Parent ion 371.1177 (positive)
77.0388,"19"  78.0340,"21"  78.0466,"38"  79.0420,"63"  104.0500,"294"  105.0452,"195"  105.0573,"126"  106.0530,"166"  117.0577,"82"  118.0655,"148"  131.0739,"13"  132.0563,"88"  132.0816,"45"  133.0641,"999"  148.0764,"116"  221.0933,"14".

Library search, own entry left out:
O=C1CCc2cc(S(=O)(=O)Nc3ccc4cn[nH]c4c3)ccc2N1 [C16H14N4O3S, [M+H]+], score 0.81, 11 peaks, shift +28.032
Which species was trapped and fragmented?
[M+H]+
Formula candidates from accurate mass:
C18H18N4O3S (+1.2 ppm), C12H21Cl2FN6O2 (+4.6 ppm), C10H23ClN8OS2 (-5.5 ppm), C10H14F4N8O3 (-5.6 ppm), C15H28Cl2N2S2 (+9.0 ppm); 123 CHNOPSFCl formulas within 10 ppm
What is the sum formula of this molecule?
C18H18N4O3S
m/z 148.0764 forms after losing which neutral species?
C9H9N3O2S
Unsaturation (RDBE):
12
Inferred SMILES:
CC(=O)N1c2ccc(S(=O)(=O)Nc3cccc4cn[nH]c34)cc2CC1C
Instrument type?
Bruker timsTOF Pro 2
Which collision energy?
60 eV
Collision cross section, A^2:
183.1
